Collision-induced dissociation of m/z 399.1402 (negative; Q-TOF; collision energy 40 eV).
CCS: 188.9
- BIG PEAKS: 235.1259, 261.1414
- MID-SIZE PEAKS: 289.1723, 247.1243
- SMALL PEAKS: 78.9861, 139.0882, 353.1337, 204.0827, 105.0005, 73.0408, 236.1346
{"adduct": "[M+HCOO]-", "neutral_mass": "354.1413", "precursor_ion": "C18H24FN2O5S-", "fragments": "289.1723 C17H22FN2O-, 261.1414 C15H18FN2O-, 235.1259 C13H16FN2O-, 139.0882 C7H11N2O-, 78.9861 CH3O2S-", "formula": "C17H23FN2O3S", "rdbe": "7", "groups": "amide, sulfone, tertiary amine, benzene ring, aryl fluoride", "smiles": "O=C(CN1CCS(=O)(=O)CC1)NC1(c2ccc(F)cc2)CCCC1"}
